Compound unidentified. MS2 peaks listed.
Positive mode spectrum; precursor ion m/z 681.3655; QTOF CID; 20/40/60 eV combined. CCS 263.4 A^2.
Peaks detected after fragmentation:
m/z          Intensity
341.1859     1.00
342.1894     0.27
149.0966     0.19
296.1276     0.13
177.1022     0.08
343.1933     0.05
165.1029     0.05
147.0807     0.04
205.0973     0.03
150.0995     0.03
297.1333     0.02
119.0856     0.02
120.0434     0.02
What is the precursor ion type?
[2M+H]+
Deduce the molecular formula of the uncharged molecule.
C20H24N2O3
Molecular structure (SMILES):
CCNC(=O)c1cccc(NC(=O)COc2cc(C)ccc2CC)c1
